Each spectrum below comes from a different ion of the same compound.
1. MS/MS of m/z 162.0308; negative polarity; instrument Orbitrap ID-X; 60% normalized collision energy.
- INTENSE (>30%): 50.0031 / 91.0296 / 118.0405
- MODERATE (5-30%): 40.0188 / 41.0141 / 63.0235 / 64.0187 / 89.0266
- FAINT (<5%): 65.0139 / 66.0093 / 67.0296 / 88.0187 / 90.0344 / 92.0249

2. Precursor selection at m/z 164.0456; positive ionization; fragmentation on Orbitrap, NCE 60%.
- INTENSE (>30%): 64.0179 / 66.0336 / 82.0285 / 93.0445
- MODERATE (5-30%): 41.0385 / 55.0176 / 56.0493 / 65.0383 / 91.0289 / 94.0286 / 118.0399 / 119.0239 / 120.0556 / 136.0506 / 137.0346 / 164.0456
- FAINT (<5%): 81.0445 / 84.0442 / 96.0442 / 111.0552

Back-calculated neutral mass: 163.0381 from 162.0308 as [M-H]-, 163.0383 from 164.0456 as [M+H]+.
Which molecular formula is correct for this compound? C7H5N3O2. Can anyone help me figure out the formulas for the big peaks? from the [M+H]+ precursor, 136.0506 C6H6N3O+, 120.0556 C6H6N3+, 118.0399 C6H4N3+. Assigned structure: O=C(O)c1cccc2nncn12. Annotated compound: [1,2,4]TRIAZOLO[4,3-A]PYRIDINE-5-CARBOXYLIC ACID.
